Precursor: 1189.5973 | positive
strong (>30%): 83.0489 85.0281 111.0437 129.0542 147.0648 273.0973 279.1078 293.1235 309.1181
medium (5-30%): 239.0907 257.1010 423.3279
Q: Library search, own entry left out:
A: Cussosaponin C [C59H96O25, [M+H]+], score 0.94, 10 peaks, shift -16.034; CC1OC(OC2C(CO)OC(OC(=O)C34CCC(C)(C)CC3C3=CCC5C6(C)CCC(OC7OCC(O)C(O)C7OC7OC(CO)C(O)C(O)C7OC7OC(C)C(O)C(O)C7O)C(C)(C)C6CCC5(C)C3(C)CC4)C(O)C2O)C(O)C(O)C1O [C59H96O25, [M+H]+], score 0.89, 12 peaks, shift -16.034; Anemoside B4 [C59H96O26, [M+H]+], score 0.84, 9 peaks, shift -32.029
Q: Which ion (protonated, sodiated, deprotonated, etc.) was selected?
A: [M+H]+
Q: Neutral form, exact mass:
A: 1188.5928
Q: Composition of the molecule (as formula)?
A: C58H92O25
Q: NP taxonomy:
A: Terpenoids / Triterpenoids / Oleanane triterpenoids
Q: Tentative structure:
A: C=C1CCC2(C(=O)OC3OC(COC4OC(CO)C(OC5OC(C)C(O)C(O)C5O)C(O)C4O)C(O)C(O)C3O)CCC3(C)C(=CCC4C5(C)CCC(OC6OCC(O)C(O)C6OC6OC(C)C(O)C(O)C6O)C(C)(C)C5CCC43C)C2C1
Q: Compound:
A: ciwujianoside B
Q: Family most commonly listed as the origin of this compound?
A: Araliaceae
Q: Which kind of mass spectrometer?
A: Orbitrap ID-X, MSn scans merged into one pseudo-MS2
Q: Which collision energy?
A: merged NCE 15/20/40/60
